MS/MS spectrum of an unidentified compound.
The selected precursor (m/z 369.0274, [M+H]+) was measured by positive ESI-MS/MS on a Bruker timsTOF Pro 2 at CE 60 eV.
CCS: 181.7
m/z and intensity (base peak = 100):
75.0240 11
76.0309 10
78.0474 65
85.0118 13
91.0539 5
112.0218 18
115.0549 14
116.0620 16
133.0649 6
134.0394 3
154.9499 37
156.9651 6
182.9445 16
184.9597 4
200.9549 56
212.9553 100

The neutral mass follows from [M+H]+ as 369.0274 - 1.0073 = 368.0201 Da.
Allowing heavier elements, C15H17BrN2O2S fits at +1.9 ppm (RDBE 8).
Diagnostic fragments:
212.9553 C8H6BrO2+, loss of C7H12N2S
200.9549 C7H6BrO2+, loss of C8H12N2S
154.9499 C6H4Br+, loss of C9H14N2O2S
116.0620 C9H8+, loss of C6H10BrN2O2S
112.0218 C5H6NS+, loss of C10H12BrNO2
Fragment-to-structure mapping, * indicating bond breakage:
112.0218 *Cc1scnc1C
Candidate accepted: Cc1ncsc1CNCc1cc(Br)c2c(c1)OCCCO2, C15H17BrN2O2S.
